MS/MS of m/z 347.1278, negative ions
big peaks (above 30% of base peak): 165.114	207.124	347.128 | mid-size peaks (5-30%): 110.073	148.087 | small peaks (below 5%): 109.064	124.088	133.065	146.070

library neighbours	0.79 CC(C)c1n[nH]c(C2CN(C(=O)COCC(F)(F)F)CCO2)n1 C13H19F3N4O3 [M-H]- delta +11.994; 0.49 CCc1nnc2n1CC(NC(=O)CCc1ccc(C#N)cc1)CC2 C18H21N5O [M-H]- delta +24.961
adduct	[M-H]-
candidate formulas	C17H21ClN4O2 (-0.7 ppm), C9H22ClFN6O5 (+7.6 ppm), C15H22F2N2O3S (+9.1 ppm); 82 CHNOPSFCl formulas within 10 ppm
formula	C17H21ClN4O2
name	2-[(2-chlorophenyl)methoxy]-N-{3-ethyl-5H,6H,7H,8H-[1,2,4]triazolo[4,3-a]pyridin-6-yl}acetamide
smiles	C(OCc1ccccc1Cl)C(=O)NC1CCc2nnc(CC)n2C1
instrument	Bruker timsTOF Pro 2
collision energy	20/40/60 eV combined
ccs	186.3
